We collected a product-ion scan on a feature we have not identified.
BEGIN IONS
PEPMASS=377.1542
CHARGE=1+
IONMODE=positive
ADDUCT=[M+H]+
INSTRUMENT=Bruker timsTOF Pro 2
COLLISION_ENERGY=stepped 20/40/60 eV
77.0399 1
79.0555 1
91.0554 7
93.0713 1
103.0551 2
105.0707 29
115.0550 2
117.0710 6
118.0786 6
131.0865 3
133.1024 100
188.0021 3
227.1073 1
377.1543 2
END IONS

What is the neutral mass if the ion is [M+H]+? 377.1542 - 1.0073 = 376.1469 Da.
The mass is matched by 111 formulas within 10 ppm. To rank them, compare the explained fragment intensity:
C20H20N6S -0.2 ppm, 100%
C14H19F3N6O3 -0.4 ppm, 100%
C21H26Cl2N2 -1.0 ppm, 100%
C17H18F2N6O2 +2.6 ppm, 100%
C19H24N2O4S +3.3 ppm, 100%
Coverage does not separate C19H24N2O4S from C20H20N6S; the formula is C19H24N2O4S (+3.3 ppm, RDBE 9).
MS2 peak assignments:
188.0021 C6H6NO4S+, loss of C13H19N
133.1024 C10H13+, loss of C9H12N2O4S
131.0865 C10H11+, loss of C9H14N2O4S
118.0786 C9H10+, loss of C10H15N2O4S
117.0710 C9H9+, loss of C10H16N2O4S
105.0707 C8H9+, loss of C11H16N2O4S
91.0554 C7H7+, loss of C12H18N2O4S; benzyl/tropylium
Cleavage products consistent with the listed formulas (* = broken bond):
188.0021 *C(=O)c1coc(S(=O)(=O)NC)c1
133.1024 *Cc1ccc(C(C)C)cc1
131.0865 *Cc1ccc(C(C)C)cc1
118.0786 *c1ccc(C(C)C)cc1
Solution: N-cyclopropyl-5-(methylsulfamoyl)-N-{[4-(propan-2-yl)phenyl]methyl}furan-3-carboxamide (C19H24N2O4S), SMILES CNS(=O)(=O)c1cc(C(=O)N(Cc2ccc(C(C)C)cc2)C2CC2)co1.
